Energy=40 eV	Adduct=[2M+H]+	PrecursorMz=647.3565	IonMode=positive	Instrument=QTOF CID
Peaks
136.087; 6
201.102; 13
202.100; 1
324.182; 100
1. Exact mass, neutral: 323.1746
2. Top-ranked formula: C18H21N5O
3. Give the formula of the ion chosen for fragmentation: C36H43N10O2+
4. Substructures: tertiary amine, nitrile, benzene ring, morpholine
5. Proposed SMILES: Cn1c(CN2CCOC(c3cccc(C#N)c3)C2)nnc1C1CC1
